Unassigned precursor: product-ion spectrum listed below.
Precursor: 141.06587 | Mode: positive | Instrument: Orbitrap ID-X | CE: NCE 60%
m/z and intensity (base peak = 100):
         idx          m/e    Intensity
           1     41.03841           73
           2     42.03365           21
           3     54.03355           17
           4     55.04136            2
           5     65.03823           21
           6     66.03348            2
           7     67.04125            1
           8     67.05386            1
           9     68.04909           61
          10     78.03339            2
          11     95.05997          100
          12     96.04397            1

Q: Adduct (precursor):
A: [M+H]+
Q: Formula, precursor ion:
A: C6H9N2O2+
Q: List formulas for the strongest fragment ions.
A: 95.05997 C5H7N2+
Q: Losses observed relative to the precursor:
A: CH2O2 (formic acid (or H2O + CO)) to 95.05997
Q: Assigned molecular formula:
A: C6H8N2O2
Q: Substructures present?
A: carboxylic acid; pyrazole
Q: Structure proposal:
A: Cc1cnn(CC(=O)O)c1
